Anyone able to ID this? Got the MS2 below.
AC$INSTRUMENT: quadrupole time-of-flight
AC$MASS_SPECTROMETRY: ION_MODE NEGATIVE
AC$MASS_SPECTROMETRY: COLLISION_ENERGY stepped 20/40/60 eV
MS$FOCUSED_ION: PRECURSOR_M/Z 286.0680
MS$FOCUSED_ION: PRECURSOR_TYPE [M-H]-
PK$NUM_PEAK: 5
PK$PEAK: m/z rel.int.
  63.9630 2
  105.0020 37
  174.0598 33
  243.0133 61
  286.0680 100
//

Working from [M-H]-: M = 286.0680 + 1.0073 = 287.0753 Da.
Within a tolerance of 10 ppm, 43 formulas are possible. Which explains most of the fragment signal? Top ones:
C8H15F2N3O4S +0.5 ppm, 100%
C13H18ClNO2S +2.1 ppm, 100%
C12H18NO3PS +2.7 ppm, 100%
C11H17N3O2S2 -3.3 ppm, 100%
C14H13N3O2S +8.5 ppm, 100%
Both C13H18ClNO2S and C11H17N3O2S2 account for the product ions equally. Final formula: C13H18ClNO2S (+2.1 ppm, RDBE 5).
Sub-formulas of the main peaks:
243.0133 C10H10ClNO2S-, loss of C3H7
174.0598 C7H12NO2S-, loss of C6H5Cl
105.0020 C3H5O2S-, loss of C10H12ClN
In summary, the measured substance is CC(C)C(NS(=O)(=O)C1CC1)c1ccccc1Cl, of composition C13H18ClNO2S.
